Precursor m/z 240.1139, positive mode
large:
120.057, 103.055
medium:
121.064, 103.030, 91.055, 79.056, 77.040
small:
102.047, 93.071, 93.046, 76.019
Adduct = [M+H]+
Formula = C14H13N3O
Smiles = N#Cc1ccc(NC(CO)c2ccccc2)nc1
Name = 6-[(2-hydroxy-1-phenylethyl)amino]pyridine-3-carbonitrile
Instrument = Bruker timsTOF Pro 2
Collision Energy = 40 eV
Ccs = 159.2
